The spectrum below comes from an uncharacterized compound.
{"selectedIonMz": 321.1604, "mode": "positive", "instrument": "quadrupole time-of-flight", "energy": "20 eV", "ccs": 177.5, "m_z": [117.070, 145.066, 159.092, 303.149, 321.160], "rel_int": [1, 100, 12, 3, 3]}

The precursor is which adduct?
[M+H]+
Monoisotopic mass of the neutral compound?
320.1525
Major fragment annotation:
303.149 C20H19N2O+; 159.092 C10H11N2+; 145.066 C10H9O+
Neutral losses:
H2O (water) to 303.149
Neutral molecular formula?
C20H20N2O2
Rings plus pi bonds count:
12
Can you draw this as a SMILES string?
C(=O)(Nc1ccccc1N1CCCC1=O)c1ccc2c(c1)CCC2
